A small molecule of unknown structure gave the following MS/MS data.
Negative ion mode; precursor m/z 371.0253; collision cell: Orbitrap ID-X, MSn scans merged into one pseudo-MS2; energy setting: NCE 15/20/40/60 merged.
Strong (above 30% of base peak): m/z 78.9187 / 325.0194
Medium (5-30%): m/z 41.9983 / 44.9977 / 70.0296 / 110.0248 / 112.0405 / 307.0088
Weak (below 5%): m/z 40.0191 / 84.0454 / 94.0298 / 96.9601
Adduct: [M+HCOO]-
Formula: C13H15BrN2O3
Smiles: COc1cc(Br)cc(CNC(=O)C2CC2C(N)=O)c1
